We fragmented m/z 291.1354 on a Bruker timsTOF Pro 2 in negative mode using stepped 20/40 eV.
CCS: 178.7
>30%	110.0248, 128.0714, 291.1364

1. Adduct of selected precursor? [M-H]-
2. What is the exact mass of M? 292.1423
3. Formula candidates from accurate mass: C15H20N2O4 (+1.3 ppm), C12H21FN2O5 (-2.6 ppm), C18H19F3 (-4.1 ppm), C8H17FN8O3 (+6.5 ppm), C6H19F3N8S (+7.3 ppm); 23 CHNOPSFCl formulas within 10 ppm
4. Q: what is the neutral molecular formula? C15H20N2O4
5. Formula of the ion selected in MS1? C15H19N2O4-
6. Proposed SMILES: C(=O)(O)CN(CC1CC1)C1CC(NC(=O)c2ccoc2)C1
